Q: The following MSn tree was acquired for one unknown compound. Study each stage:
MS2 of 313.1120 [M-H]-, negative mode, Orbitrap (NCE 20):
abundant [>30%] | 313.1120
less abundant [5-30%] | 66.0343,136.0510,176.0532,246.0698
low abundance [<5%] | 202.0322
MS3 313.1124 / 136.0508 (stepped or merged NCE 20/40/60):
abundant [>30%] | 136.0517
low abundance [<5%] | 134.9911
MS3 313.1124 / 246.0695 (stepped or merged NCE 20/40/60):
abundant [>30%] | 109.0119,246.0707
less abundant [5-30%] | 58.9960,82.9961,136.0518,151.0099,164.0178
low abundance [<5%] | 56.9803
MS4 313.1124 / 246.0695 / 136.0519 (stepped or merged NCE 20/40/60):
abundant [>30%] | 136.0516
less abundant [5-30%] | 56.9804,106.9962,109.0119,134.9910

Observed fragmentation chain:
C16H17N4OS-, minus C10H11NS gives C6H6N3O-
C16H17N4OS-, minus C4H5N gives C12H12N3OS-, minus C6H6S gives C6H6N3O-
1. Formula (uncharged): C16H18N4OS
2. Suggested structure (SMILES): Cc1n[nH]c(C)c1NC(=O)CC(c1ccsc1)n1cccc1
3. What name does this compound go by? EiM08-39301
